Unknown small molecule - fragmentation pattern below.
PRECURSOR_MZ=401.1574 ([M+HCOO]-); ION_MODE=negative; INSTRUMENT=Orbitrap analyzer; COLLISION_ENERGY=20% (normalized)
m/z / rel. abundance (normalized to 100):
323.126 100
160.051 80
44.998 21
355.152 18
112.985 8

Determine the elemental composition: C17H20N6O3. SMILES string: CCn1c(C2CC(OC)CN2C(=O)c2ccc3nccn3c2)n[nH]c1=O.
